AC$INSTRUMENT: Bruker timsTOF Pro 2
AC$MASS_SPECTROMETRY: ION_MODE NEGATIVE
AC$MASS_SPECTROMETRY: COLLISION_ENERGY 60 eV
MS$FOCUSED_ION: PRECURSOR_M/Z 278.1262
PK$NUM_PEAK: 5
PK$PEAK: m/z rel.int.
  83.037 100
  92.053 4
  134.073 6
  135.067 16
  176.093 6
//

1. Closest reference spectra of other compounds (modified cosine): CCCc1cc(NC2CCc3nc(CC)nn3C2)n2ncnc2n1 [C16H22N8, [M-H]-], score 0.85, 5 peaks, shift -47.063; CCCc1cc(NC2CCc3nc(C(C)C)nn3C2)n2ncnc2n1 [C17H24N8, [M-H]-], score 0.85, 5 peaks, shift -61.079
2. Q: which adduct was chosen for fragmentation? [M-H]-
3. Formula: C12H17N5O3
4. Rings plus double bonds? 7
5. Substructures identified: carboxylic acid; alcohol; pyrimidine
6. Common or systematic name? 2-hydroxy-2-methyl-3-({5-propyl-[1,2,4]triazolo[1,5-a]pyrimidin-7-yl}amino)propanoic acid
7. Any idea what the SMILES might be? CCCc1cc(NCC(C)(O)C(=O)O)n2ncnc2n1
